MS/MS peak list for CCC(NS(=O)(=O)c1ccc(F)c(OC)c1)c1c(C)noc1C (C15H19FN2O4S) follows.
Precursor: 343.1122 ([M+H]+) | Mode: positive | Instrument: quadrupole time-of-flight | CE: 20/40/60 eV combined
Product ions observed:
[77.039,11] <C6H5+>|[80.050,11] <C5H6N+>|[81.058,10] <C5H7N+>|[95.030,10] <C6H4F+>|[95.073,9] <C6H9N+>|[96.081,38] <C6H10N+>|[98.060,27] <C5H8NO+>|[125.040,27] <C7H6FO+>|[138.092,100]|[189.002,24] <C7H6FO3S+>|[246.060,45] <C10H13FNO3S+>|[343.113,68] <C15H20FN2O4S+>
